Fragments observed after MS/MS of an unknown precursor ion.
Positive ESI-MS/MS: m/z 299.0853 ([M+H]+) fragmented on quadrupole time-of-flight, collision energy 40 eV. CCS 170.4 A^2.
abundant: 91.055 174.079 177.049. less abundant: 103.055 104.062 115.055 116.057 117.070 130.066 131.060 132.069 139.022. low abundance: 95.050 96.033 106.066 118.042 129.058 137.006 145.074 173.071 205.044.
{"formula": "C16H14N2O2S", "smiles": "Oc1ccccc1SCc1nnc(Cc2ccccc2)o1"}
